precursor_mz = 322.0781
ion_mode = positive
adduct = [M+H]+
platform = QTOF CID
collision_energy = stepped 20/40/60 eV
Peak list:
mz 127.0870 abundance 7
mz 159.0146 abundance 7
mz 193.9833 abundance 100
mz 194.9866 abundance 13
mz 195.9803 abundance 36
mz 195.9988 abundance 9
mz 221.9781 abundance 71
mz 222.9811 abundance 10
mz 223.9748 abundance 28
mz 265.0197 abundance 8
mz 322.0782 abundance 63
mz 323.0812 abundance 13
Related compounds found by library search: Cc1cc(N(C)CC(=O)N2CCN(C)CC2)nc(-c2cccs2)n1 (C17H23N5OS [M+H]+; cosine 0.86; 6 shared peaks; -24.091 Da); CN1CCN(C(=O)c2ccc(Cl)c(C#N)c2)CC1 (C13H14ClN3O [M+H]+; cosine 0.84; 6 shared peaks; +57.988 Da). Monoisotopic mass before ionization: 321.0703. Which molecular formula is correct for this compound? C15H16ClN3OS. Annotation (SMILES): c1nc(-c2ccccc2Cl)sc1C(=O)N1CCNCC1C.
